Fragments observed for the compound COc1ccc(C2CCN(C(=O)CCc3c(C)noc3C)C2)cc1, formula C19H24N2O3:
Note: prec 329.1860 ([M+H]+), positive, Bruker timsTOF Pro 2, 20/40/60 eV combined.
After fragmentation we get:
#mass	Intensity (%)	Annotation
91.055	4	C7H7+
110.061	16	C6H8NO+
121.066	7	C8H9O+
131.050	2	C9H7O+
146.074	4	C10H10O+
152.072	6	C8H10NO2+
161.097	15	C11H13O+
178.124	12	C11H16NO+
246.150	2
288.161	6
329.187	100	C19H25N2O3+
